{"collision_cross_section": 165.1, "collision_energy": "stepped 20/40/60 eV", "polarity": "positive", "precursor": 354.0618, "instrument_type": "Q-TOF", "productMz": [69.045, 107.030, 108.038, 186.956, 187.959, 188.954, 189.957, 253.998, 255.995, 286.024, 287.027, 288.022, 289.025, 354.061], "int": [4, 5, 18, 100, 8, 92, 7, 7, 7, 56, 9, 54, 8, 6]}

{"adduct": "[M+H]+", "formula": "C15H17BrFN3O", "smiles": "COC1CC(c2ncc[nH]2)N(Cc2ccc(F)cc2Br)C1", "name": "2-[(4R)-1-[(2-bromo-4-fluorophenyl)methyl]-4-methoxypyrrolidin-2-yl]-1H-imidazole"}
